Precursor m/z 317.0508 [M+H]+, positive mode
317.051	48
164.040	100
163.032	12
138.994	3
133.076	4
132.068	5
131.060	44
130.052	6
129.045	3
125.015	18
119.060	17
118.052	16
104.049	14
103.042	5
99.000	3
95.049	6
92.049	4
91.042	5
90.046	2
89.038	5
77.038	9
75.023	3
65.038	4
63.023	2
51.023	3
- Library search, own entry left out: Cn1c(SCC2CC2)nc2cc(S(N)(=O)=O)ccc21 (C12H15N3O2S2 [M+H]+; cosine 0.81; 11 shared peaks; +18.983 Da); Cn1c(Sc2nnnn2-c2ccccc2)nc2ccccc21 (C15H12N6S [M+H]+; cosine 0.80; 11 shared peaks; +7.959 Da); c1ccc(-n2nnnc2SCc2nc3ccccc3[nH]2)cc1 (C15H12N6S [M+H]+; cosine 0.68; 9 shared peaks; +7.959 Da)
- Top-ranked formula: C16H13ClN2OS
- Which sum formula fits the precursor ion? C16H14ClN2OS+
- Top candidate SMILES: Cn1c(SCC(=O)c2ccc(Cl)cc2)nc2ccccc21
- MS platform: Orbitrap ID-X, MSn scans merged into one pseudo-MS2
- Collision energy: stepped or merged NCE 20/40/45/60
